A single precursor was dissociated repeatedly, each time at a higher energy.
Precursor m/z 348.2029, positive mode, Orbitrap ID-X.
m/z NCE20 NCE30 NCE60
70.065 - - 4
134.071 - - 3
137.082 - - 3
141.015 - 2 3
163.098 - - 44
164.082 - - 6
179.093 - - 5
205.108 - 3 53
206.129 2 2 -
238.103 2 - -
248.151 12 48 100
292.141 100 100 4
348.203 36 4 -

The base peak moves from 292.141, C13H18N5O3+, at the lowest energy to 248.151, C12H18N5O+, at the highest.
- Precursor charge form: [M+H]+
- Formula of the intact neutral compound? C17H25N5O3
- Identify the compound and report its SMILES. CC(C)(C)OC(=O)N1CCN(c2cncc(N3CCCC3=O)n2)CC1
